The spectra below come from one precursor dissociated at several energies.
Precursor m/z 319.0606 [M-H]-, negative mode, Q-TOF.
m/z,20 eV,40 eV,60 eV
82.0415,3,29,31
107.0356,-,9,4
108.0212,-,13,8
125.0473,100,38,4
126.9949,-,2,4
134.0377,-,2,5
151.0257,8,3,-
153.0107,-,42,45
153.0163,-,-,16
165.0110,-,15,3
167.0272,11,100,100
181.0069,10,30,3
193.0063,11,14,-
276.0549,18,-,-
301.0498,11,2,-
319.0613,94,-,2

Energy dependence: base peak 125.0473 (C4H5N4O-) at low CE -> 167.0272 (C9H8ClO-) at high CE.
{"fragments": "301.0498 C14H10ClN4O2-, 276.0549 C13H11ClN3O2-, 193.0063 C10H6ClO2-, 181.0069 C9H6ClO2-, 167.0272 C9H8ClO-, 165.0110 C9H6ClO-, 153.0107 C8H6ClO-, 125.0473 C4H5N4O-", "formula": "C14H13ClN4O3", "smiles": "c1n[nH]c(C(N)=O)c1NC(=O)C1COc2ccc(Cl)cc2C1"}
